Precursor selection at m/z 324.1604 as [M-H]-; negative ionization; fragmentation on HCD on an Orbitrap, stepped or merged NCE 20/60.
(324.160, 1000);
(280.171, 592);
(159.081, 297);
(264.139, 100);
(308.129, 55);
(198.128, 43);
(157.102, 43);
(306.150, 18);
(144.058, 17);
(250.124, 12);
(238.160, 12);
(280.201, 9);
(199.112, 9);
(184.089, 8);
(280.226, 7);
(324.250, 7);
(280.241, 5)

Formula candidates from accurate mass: C20H23NO3 (-0.4 ppm), C10H21F2N7O3 (+0.9 ppm), C15H24ClN5O (+2.3 ppm), C14H24N5O2P (+2.8 ppm), C15H26F3NOS (-3.2 ppm); 16 CHNOPSFCl formulas within 5 ppm. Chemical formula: C20H23NO3. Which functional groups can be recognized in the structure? ketone, benzene ring, pyridine. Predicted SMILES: Cc1cc(C)c(-c2c(O)[nH]c3c(c2=O)C(=O)CC(C)(C)C3)c(C)c1.
